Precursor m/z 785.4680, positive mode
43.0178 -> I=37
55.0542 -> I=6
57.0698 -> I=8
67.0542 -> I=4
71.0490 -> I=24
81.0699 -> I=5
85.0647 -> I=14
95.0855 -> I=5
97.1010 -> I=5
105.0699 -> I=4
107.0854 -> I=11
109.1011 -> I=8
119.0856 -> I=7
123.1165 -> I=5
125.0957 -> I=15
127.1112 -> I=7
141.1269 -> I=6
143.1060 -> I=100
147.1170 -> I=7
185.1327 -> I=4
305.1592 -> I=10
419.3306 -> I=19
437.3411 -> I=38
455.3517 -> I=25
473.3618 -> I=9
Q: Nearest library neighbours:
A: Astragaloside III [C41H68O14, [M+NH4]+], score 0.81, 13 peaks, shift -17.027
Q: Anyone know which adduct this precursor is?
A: [M+H]+
Q: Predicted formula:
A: C41H68O14
Q: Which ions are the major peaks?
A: 455.3517 C30H47O3+; 437.3411 C30H45O2+; 419.3306 C30H43O+; 143.1060 C8H15O2+; 125.0957 C8H13O+; 85.0647 C5H9O+; 71.0490 C4H7O+; 43.0178 C2H3O+
Q: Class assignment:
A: Lipids and lipid-like molecules / Steroids and steroid derivatives
Q: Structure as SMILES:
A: C12(C)CC(O)C(C3(C)CCC(C(C)(C)OC4OC(CO)C(O)C(O)C4O)O3)C1(C)CCC13CC14CCC(OC1OCC(O)C(O)C1O)C(C)(C)C4C(O)CC23
Q: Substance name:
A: Isoastragaloside IV
Q: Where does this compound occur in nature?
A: Astragalus mongholicus, Astragalus membranaceus, Astragalus malacophyllus
Q: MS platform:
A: Orbitrap ID-X, MSn scans merged into one pseudo-MS2
Q: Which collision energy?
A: stepped or merged NCE 15/20/40/60
